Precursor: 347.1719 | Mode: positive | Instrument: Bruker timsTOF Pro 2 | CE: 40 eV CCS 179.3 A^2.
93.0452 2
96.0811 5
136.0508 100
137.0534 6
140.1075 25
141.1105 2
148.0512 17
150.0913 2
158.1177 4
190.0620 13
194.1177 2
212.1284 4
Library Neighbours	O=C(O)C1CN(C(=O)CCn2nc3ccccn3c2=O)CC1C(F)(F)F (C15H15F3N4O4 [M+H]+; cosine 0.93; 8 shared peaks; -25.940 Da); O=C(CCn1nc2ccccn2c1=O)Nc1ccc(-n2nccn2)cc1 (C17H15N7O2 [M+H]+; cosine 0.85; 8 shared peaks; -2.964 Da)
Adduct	[M+H]+
Neutral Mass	346.1641
Formula	C17H22N4O4
Smiles	O=C(O)CCC1CCCN(C(=O)CCn2nc3ccccn3c2=O)C1
